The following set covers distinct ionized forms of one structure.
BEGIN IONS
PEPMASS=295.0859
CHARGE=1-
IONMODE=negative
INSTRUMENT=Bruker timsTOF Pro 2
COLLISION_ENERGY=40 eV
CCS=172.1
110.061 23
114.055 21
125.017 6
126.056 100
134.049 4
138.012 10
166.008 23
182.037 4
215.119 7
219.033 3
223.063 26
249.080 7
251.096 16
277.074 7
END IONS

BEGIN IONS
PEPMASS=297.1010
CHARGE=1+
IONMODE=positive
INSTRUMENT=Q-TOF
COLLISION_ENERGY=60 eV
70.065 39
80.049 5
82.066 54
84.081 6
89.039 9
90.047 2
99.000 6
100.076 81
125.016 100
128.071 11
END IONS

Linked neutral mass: 296.0932 from 295.0859 as [M-H]-; 296.0937 from 297.1010 as [M+H]+
1. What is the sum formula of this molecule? C14H17ClN2O3
2. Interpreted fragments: from the [M-H]- precursor, 223.063 C11H12ClN2O-; 166.008 C8H5ClNO-; 126.056 C6H8NO2-; 114.055 C5H8NO2-; 110.061 C6H8NO-
3. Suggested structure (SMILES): O=C(CN1CCCC1C(=O)O)NCc1cccc(Cl)c1
